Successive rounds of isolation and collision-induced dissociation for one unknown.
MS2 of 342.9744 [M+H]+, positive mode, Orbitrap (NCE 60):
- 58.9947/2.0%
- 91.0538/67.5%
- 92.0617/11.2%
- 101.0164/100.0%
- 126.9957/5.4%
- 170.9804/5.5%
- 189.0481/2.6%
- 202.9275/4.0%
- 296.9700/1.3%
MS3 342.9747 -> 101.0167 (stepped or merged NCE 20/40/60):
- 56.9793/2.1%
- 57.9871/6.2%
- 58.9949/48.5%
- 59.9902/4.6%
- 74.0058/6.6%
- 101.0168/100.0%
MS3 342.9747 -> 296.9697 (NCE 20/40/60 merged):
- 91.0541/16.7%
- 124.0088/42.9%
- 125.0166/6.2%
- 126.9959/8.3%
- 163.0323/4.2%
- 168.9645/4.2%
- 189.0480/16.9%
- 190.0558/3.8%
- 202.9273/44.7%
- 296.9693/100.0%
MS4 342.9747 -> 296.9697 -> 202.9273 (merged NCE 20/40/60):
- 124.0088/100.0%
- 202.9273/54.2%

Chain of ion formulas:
C12H12BrN2O3S+ -(C9H7BrO3)-> C3H5N2S+
C12H12BrN2O3S+ -(CH2O2)-> C11H10BrN2OS+
formula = C12H11BrN2O3S
smiles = C1(Br)C2CC3C1OC(=O)C3C2C(=O)Nc1nccs1
name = 6-bromo-2-oxo-N-(1,3-thiazol-2-yl)hexahydro-2H-3,5-methanocyclopenta[b]furan-7-carboxamide
